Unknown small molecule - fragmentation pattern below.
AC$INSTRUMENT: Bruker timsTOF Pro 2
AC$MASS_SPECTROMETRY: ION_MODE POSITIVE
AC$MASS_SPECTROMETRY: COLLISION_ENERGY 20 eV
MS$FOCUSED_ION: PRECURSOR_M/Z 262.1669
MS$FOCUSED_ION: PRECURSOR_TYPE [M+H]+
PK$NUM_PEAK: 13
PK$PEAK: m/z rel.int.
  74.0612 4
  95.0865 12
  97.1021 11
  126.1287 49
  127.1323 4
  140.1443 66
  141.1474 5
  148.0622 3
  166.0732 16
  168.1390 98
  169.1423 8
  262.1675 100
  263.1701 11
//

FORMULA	C13H19N5O
SMILES	CC1CCC(N(C)C(=O)Cn2cnc(C#N)n2)CC1
NAME	2-(3-cyano-1H-1,2,4-triazol-1-yl)-N-methyl-N-(4-methylcyclohexyl)acetamide
